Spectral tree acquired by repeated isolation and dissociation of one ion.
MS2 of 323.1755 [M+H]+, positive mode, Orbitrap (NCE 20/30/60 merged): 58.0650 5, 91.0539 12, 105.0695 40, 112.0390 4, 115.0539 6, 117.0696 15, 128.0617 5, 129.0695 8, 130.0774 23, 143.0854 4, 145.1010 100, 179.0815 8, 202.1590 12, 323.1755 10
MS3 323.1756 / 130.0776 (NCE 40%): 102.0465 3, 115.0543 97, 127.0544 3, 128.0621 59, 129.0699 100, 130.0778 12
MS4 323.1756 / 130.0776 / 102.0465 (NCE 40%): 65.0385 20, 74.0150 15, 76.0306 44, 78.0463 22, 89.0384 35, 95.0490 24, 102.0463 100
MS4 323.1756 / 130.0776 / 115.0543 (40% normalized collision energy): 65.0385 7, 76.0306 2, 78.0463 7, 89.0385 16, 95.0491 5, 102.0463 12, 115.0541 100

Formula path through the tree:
C20H23N2O2+, minus C10H13N2O2 gives C10H10+, minus C2H4 gives C8H6+
C20H23N2O2+, minus C10H13N2O2 gives C10H10+, minus CH3 gives C9H7+
Formula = C20H22N2O2
Smiles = Cc1ccccc1C1CC(N(C(=O)c2ncccc2O)C2CC2)C1
